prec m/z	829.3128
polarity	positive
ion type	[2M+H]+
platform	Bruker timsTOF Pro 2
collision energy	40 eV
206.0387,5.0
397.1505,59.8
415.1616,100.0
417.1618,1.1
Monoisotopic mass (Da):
414.1526
What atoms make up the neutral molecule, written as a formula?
C21H23FN4O2S
Proposed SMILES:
CCc1csc(-n2cc(C(=O)N3CCC(O)(Cc4cccc(F)c4)CC3)cn2)n1
